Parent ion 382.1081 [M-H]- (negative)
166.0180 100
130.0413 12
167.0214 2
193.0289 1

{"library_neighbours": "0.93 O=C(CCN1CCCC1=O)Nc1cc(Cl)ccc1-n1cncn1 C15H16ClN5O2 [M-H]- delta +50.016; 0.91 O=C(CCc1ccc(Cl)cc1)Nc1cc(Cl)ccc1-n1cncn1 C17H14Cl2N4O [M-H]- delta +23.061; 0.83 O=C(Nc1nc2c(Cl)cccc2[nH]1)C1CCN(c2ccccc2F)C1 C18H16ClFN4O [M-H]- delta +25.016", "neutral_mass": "383.1149", "candidate_formulas": "C19H18ClN5O2 (+1.2 ppm), C17H17N7O2S (-2.8 ppm), C17H17ClF3N5 (+7.6 ppm); 132 CHNOPSFCl formulas within 10 ppm", "formula": "C19H18ClN5O2", "smiles": "CC(=O)NC(CC(=O)Nc1cc(Cl)ccc1-n1cncn1)c1ccccc1", "instrument": "Bruker timsTOF Pro 2", "collision_energy": "60 eV", "ccs": "189.8"}
